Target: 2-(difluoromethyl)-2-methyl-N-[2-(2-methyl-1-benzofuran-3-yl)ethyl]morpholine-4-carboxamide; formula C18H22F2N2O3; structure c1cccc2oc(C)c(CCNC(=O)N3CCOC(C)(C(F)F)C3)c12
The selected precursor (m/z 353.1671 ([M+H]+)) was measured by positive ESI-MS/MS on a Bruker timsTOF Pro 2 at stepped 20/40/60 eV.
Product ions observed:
353.168|61% <C18H23F2N2O3+>
207.095|8% <C8H13F2N2O2+>
202.087|9% <C12H12NO2+>
195.095|5% <C7H13F2N2O2+>
178.068|100% <C7H10F2NO2+>
159.081|93% <C11H11O+>
152.088|62% <C6H12F2NO+>
144.058|7% <C7H9FO2+>
141.070|5% <C11H9+>
134.078|4% <C6H10F2N+>
131.086|16%
131.050|8%
116.060|5% <C4H8N2O2+>
91.055|12% <C7H7+>
74.004|8%
70.029|15% <C3H4NO+>
Collision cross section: 174.9
